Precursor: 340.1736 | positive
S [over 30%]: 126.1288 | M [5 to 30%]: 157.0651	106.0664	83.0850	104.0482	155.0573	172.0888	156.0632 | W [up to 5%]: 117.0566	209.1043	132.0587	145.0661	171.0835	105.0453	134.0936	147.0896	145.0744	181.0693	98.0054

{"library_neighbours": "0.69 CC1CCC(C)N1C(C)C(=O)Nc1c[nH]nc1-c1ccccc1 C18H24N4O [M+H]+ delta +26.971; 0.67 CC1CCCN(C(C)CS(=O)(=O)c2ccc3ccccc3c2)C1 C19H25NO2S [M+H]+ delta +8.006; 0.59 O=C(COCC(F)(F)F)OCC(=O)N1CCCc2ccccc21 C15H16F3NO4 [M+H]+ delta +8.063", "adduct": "[M+Na]+", "formula": "C16H23N5O2", "groups": "amide, alcohol, tertiary amine, pyridine, imidazole", "smiles": "c1(C(=O)N2CCCN(C(C)CO)CC2)cnc2c(c1)ncn2C", "instrument": "Bruker timsTOF Pro 2", "collision_energy": "60 eV", "ccs": "184.2"}
